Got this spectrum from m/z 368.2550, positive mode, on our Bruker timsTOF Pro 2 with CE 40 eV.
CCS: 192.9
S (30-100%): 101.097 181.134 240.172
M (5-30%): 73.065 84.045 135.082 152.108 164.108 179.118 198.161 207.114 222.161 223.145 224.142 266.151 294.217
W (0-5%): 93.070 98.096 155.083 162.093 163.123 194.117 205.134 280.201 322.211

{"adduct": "[M+H]+", "formula": "C19H33N3O4", "smiles": "CCCC(OCC)C(=O)N1CCC(C2NC(=O)CCC2NC(C)=O)CC1"}
